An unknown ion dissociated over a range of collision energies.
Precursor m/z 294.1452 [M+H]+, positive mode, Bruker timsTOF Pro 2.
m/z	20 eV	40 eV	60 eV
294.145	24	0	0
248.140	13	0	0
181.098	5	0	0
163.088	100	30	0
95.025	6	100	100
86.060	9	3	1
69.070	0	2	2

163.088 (C9H11N2O+) is most intense at low collision energy but is overtaken by 95.025 (C4H3N2O+) at high collision energy.
Question: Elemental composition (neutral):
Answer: C14H19N3O4
Question: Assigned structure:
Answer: O=C(O)C1COCCN1C(=O)c1ccn(C2CCCC2)n1
